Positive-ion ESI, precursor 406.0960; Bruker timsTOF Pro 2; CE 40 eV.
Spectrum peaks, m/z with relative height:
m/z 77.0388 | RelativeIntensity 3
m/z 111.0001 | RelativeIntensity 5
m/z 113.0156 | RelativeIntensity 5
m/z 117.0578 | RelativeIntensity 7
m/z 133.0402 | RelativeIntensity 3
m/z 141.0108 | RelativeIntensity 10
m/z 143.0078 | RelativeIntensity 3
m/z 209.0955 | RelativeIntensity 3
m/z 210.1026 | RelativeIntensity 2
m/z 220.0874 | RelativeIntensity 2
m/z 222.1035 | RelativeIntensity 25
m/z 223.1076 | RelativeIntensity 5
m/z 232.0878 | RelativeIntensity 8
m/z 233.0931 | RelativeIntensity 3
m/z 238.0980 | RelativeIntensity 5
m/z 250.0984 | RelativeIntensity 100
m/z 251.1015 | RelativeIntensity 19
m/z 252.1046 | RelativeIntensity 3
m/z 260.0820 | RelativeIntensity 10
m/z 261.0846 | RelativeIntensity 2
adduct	[M+H]+
formula	C22H16ClN3O3
precursor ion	C22H17ClN3O3+
fragments	260.0820 C16H10N3O+, 250.0984 C15H12N3O+, 238.0980 C14H12N3O+, 232.0878 C15H10N3+, 141.0108 C7H6ClO+, 117.0578 C8H7N+, 113.0156 C6H6Cl+, 111.0001 C6H4Cl+
diagnostic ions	77.0388 = phenyl
smiles	c1(-c2ccccc2NC(=O)COc2ccccc2Cl)nc2ccccc2[nH]c1=O
name	2-(2-chlorophenoxy)-N-[2-(3-oxo-3,4-dihydroquinoxalin-2-yl)phenyl]acetamide
